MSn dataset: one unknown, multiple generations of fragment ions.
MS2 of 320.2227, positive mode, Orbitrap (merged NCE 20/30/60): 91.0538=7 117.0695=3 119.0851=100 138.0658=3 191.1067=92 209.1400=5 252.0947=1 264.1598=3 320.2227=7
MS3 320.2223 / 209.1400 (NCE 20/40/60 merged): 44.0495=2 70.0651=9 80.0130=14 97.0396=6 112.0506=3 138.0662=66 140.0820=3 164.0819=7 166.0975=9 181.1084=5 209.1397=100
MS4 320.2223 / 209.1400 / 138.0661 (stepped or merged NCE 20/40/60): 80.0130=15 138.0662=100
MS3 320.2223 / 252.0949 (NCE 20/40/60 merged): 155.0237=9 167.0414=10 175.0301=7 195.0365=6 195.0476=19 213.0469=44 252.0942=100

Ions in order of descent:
C19H30NO3+, minus C7H11O gives C12H19NO2+
ADDUCT: [M+H]+
FORMULA: C19H29NO3
SMILES: Cc1cc(C2OCCO2)c(C)cc1CNC1CCOC(C)(C)C1
